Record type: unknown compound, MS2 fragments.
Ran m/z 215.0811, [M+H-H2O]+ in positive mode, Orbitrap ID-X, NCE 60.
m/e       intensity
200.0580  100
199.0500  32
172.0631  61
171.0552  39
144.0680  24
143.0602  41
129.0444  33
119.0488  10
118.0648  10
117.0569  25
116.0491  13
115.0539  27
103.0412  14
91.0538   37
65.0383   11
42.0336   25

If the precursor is [M+H-H2O]+, then M = 215.0811 + 17.0033 = 232.0844 Da.
Accurate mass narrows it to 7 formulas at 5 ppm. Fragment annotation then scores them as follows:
C9H16ClF3O +0.9 ppm, 0%
C12H12N2O3 -1.7 ppm, 100%
C7H13ClN6O +1.9 ppm, 37%
C6H13N6O2P +2.7 ppm, 67%
C7H12F4N2O2 +3.9 ppm, 5%
C12H12N2O3 explains the most fragment signal, so it is taken as the formula (-1.7 ppm, 8 rings plus double bonds).
How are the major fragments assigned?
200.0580 C11H8N2O2+, loss of a methyl radical (CH3)
172.0631 C10H8N2O+, loss of C2H3O
171.0552 C10H7N2O+, loss of C2H4O
143.0602 C9H7N2+, loss of C3H4O2
91.0538 C7H7+, loss of C5H4N2O2
Each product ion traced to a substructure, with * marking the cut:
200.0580 *c1ccccc1-c1nn(C)cc1C(=O)O
The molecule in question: 3-(2-methoxyphenyl)-1-methyl-1H-pyrazole-4-carboxylic acid (C12H12N2O3), SMILES COc1ccccc1-c1nn(C)cc1C(=O)O.
